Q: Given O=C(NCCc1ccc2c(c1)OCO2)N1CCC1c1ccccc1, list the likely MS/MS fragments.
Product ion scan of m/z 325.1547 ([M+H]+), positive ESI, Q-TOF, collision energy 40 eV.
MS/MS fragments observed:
91.054 35 C7H7+
119.050 41 C8H7O+
149.060 100 C9H9O2+
174.055 3 C10H8NO2+
192.066 9 C10H10NO3+
CCS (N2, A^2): 172.6
